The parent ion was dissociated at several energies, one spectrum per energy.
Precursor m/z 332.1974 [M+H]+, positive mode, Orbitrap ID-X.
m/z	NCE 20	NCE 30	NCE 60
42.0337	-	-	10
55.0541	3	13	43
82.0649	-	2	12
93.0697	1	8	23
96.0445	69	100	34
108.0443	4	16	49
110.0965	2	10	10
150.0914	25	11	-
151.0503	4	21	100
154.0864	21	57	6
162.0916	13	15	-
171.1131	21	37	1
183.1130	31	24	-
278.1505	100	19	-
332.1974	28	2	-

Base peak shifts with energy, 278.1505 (C14H20N3O3+) first, then 151.0503 (C7H7N2O2+) at the top of the ramp.
- Which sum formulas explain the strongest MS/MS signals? 278.1505 C14H20N3O3+; 183.1130 C9H15N2O2+; 171.1131 C8H15N2O2+; 162.0916 C10H12NO+; 154.0864 C8H12NO2+; 151.0503 C7H7N2O2+; 150.0914 C9H12NO+; 108.0443 C6H6NO+
- What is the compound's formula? C18H25N3O3
- Elucidated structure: c1(CNC(=O)N2CCC3(CCO3)CC2)ccc(OCC2CC2)nc1
